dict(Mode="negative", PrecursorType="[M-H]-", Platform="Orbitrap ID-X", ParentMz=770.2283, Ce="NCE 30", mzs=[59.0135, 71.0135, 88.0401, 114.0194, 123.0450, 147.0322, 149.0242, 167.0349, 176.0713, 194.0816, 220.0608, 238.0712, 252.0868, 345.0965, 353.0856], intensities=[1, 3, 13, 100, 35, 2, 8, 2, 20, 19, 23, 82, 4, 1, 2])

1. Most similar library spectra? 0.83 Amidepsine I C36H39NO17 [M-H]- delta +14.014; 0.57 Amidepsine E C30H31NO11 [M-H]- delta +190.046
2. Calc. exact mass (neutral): 771.2374
3. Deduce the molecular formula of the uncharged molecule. C37H41NO17
4. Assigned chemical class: Tannins / Hydrolyzable tannins
5. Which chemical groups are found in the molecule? carboxylic acid; ester; amide; phenol; alcohol; methoxy; glycoside
6. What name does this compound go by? Amidepsine H
7. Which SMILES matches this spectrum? COc1cc(C)c(C(=O)Oc2cc(C)c(C(=O)Oc3cc(C)c(C(=O)NC(C)C(=O)O)c(O)c3)c(OC3OC(CO)C(O)C(O)C3OC(C)=O)c2)c(OC)c1
